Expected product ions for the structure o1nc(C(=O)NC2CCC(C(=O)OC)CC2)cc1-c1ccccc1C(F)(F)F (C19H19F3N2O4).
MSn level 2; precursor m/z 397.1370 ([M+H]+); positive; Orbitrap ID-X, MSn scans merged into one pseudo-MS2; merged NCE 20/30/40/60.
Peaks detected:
peak 397.136 I=0.02 [C19H20F3N2O4+]
peak 365.110 I=0.19 [C18H16F3N2O3+]
peak 258.037 I=1.00
peak 257.053 I=0.32 [C11H8F3N2O2+]
peak 184.037 I=0.06 [C9H5F3N+]
peak 182.041 I=0.02
peak 182.034 I=0.08
peak 173.021 I=0.48
peak 170.081 I=0.04 [C8H12NO3+]
peak 164.030 I=0.04 [C9H4F2N+]
peak 152.070 I=0.03 [C8H10NO2+]
peak 145.026 I=0.42 [C7H4F3+]
peak 141.091 I=0.11 [C8H13O2+]
peak 134.040 I=0.18
peak 126.027 I=0.06 [C7H4F2+]
peak 109.064 I=0.08 [C7H9O+]
peak 81.070 I=0.84 [C6H9+]
peak 79.054 I=0.11 [C6H7+]
